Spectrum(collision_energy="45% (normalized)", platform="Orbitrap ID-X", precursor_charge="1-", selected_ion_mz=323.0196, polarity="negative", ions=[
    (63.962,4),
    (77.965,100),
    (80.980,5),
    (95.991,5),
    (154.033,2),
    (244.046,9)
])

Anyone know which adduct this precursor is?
[M-H]-
Suggest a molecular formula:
C10H16N2O4S3
Suggested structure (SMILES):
CCNC1CC(C)S(=O)(=O)c2sc(S(N)(=O)=O)cc21
What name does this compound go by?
dorzolamide
